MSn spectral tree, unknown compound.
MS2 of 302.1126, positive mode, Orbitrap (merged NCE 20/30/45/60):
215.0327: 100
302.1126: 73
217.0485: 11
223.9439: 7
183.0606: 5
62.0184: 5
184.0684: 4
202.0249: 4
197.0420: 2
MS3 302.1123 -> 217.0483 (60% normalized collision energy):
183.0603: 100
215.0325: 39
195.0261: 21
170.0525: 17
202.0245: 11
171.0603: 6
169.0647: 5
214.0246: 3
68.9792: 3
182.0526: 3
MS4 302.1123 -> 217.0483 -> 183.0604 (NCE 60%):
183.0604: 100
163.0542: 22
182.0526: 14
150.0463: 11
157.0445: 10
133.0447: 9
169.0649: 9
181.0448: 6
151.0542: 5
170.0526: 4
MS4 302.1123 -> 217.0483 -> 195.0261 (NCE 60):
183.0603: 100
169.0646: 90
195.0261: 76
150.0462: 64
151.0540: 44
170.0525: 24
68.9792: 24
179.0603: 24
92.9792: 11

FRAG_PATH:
C16H17FN3S+ -(C3H7N3)-> C13H10FS+ -(H2S)-> C13H8F+
C16H17FN3S+ -(C3H7N3)-> C13H10FS+ -(FH3)-> C13H7S+
adduct: [M+H]+
formula: C16H16FN3S
name: N-(4,5-dihydro-1H-imidazol-2-yl)-N-{2-[(4-fluorophenyl)sulfanyl]benzyl}amine
smiles: Fc1ccc(Sc2ccccc2CNC2=NCCN2)cc1
